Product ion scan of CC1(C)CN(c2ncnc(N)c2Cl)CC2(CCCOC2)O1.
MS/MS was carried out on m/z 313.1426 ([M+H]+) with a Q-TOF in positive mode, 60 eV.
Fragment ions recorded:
strong (>30%): 157.028 119.061
medium (5-30%): 199.076 145.028 100.991 118.018 155.038 130.017 [C4H5ClN3+] 112.991 [C4H2ClN2+] 149.083 [C7H9N4+] 183.044 80.051 [C5H6N+] 92.050 [C6H6N+] 81.058 [C5H7N+] 185.060 163.099 [C8H11N4+] 158.048 144.021
weak (<5%): 103.006 85.980
CCS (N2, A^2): 171.6
